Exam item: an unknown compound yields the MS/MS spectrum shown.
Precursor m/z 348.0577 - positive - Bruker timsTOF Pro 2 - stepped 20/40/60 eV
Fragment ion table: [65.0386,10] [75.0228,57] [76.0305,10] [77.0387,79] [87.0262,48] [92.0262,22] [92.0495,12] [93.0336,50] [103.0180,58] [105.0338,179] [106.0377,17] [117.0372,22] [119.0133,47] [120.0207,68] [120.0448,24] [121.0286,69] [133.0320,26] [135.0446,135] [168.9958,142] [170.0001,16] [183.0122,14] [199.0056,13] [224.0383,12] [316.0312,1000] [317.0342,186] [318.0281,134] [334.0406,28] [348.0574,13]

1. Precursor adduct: [M+H]+
2. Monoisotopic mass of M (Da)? 347.0497
3. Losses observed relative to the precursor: CH4O (methanol) to 316.0312
4. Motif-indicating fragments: 105.0338 = benzoyl; 77.0387 = phenyl
5. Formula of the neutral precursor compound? C13H17NO6S2
6. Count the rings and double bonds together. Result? 6
7. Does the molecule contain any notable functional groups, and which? ester, sulfone, methoxy, sulfonamide, benzene ring
8. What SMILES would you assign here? COC(=O)c1cccc(S(=O)(=O)NCC2CCS(=O)(=O)C2)c1
